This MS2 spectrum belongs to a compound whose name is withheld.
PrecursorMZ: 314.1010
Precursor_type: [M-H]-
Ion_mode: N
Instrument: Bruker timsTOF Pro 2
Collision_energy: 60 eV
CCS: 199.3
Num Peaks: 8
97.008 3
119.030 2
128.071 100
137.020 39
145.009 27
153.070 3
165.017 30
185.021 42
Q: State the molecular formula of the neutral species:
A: C15H16F3NO3
Q: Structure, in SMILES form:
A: C(C(=O)N1CCC(C(=O)O)CC1)c1ccc(C(F)(F)F)cc1
